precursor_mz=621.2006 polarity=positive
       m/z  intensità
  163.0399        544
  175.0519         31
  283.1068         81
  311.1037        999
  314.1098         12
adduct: [2M+H]+
formula: C17H14N2O4
fragments: 311.1037 C17H15N2O4+; 283.1068 C16H15N2O3+; 175.0519 C9H7N2O2+; 163.0399 C9H7O3+
groups: amide, lactam, benzene ring
smiles: O=C(c1cccc2c1OCCO2)N1CC(=O)Nc2ccccc21
instrument: Bruker timsTOF Pro 2
collision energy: 40 eV
ccs: 230.5
